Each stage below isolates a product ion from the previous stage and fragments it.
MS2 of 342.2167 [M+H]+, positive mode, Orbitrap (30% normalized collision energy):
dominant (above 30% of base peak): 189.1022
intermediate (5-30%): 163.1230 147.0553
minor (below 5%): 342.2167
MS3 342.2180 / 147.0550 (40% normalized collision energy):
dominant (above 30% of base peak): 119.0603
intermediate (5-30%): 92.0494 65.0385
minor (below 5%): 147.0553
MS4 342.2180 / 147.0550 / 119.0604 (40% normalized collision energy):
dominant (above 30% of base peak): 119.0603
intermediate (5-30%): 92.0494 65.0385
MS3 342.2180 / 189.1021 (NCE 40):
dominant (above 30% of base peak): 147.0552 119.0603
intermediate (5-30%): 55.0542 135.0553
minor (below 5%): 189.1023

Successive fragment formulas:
C20H28N3O2+, minus C12H21NO gives C8H7N2O+, minus CO gives C7H7N2+
C20H28N3O2+, minus C9H15NO gives C11H13N2O+
{"formula": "C20H27N3O2", "smiles": "N(C(=O)NC1C2CCOC2C12CCC2)c1ccccc1N1CCCC1"}
